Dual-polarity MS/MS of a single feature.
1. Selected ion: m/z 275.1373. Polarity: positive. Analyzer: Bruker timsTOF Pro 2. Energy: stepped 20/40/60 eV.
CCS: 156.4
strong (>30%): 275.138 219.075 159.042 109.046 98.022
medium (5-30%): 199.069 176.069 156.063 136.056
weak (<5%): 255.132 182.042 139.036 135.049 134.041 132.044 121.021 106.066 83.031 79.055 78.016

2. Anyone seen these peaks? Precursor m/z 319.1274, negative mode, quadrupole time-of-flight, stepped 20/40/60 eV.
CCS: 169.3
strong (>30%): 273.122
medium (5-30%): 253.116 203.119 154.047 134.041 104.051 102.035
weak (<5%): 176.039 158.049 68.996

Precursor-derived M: 274.1300 from 275.1373 as [M+H]+, 274.1292 from 319.1274 as [M+HCOO]-.
FORMULA	C13H17F3N2O
FRAGMENTS	from the [M+HCOO]- precursor, 273.122 C13H16F3N2O-, 203.119 C12H15N2O-, 154.047 C8H6F2N-, 134.041 C8H5FN-, 102.035 C7H4N-
SMILES	CCC(C)NC(=O)NC(c1ccccc1)C(F)(F)F
NAME	3-(butan-2-yl)-1-(2,2,2-trifluoro-1-phenylethyl)urea
